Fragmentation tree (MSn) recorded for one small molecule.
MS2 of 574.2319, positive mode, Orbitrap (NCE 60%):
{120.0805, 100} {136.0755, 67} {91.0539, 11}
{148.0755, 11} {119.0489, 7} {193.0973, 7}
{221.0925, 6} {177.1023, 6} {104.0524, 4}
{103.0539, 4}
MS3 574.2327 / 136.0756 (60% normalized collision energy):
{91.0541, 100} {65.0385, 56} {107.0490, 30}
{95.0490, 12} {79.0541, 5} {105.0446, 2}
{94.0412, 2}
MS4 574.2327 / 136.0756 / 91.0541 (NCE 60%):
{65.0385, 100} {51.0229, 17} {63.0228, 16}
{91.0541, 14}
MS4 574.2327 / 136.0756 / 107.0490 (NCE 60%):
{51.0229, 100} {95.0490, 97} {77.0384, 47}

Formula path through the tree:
C27H36N5O7S+, minus C19H26N4O6S gives C8H10NO+, minus CH3NO gives C7H7+
C27H36N5O7S+, minus C19H26N4O6S gives C8H10NO+, minus CH3N gives C7H7O+
1. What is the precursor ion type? [M+H]+
2. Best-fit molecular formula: C27H35N5O7S
3. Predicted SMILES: CSCCC(NC(=O)C(Cc1ccccc1)NC(=O)CNC(=O)CNC(=O)C(N)Cc1ccc(O)cc1)C(=O)O
4. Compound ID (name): MET-enkephalin
5. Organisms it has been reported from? Mytilus edulis
